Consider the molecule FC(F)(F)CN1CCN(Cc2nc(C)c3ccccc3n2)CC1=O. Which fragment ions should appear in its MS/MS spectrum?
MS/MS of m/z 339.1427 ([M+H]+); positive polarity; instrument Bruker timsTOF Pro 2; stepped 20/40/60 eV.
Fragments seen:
+++ (>30%):
116.049, 126.054 [C4H7F3N+], 200.118 [C12H14N3+], 311.149 [C15H18F3N4+], 339.141 [C16H18F3N4O+]
++ (5-30%):
157.076 [C10H9N2+], 158.085 [C7H11FN2O+], 167.079 [C6H10F3N2+], 182.066 [C6H9F3N2O+], 186.100, 186.104
